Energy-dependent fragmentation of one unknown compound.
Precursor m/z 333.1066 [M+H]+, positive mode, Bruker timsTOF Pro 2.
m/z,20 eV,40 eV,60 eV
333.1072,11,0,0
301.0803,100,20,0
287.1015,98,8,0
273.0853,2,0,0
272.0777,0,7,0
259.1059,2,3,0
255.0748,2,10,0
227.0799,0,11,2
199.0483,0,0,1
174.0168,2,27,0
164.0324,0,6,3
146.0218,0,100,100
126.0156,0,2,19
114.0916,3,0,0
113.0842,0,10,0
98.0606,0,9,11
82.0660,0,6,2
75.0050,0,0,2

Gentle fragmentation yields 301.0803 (C13H12F3N2O3+) as the main ion, while stronger fragmentation makes 146.0218 (C6H3F3N+) the main ion.
{"fragments": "301.0803 C13H12F3N2O3+; 287.1015 C13H14F3N2O2+; 227.0799 C11H10F3N2+; 174.0168 C7H3F3NO+; 146.0218 C6H3F3N+; 113.0842 C6H11NO+; 98.0606 C5H8NO+", "formula": "C14H15F3N2O4", "smiles": "COCC1(C(=O)O)CCCN1C(=O)c1ccc(C(F)(F)F)cn1"}
